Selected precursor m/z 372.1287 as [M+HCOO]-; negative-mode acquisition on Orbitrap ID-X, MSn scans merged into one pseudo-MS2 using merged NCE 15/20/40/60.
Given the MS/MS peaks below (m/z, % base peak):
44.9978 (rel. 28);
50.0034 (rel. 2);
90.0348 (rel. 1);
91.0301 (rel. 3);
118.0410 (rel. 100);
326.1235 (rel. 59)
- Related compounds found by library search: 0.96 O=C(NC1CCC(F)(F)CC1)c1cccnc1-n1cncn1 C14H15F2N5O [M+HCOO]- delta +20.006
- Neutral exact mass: 327.1307
- Composition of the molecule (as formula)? C14H16F3N5O
- Assigned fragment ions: 326.1235 C14H15F3N5O-; 118.0410 C6H4N3-
- Compound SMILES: O=C(NC1CCN(CC(F)(F)F)CC1)c1cnn2ccncc12
